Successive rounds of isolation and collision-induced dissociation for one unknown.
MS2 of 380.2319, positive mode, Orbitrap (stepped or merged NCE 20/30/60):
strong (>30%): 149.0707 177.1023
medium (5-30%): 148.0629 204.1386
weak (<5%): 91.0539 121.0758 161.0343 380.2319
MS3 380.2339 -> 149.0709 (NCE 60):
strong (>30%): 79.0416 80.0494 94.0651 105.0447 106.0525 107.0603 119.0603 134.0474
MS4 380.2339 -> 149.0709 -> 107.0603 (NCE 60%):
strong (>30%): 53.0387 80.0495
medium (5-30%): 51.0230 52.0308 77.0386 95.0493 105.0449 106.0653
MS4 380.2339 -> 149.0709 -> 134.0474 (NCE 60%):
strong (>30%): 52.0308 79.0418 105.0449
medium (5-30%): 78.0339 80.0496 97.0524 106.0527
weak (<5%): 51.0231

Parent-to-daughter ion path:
C23H30N3O2+ -(C15H21NO)-> C8H9N2O+ -(C2H2O)-> C6H7N2+
C23H30N3O2+ -(C15H21NO)-> C8H9N2O+ -(CH3)-> C7H6N2O+
1. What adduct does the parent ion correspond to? [M+H]+
2. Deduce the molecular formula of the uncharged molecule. C23H29N3O2
3. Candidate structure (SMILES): CCN(C)c1ccccc1NC(=O)N1CC2(CCOCC2)C1c1ccccc1
4. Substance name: N-{2-[ethyl(methyl)amino]phenyl}-1-phenyl-7-oxa-2-azaspiro[3.5]nonane-2-carboxamide
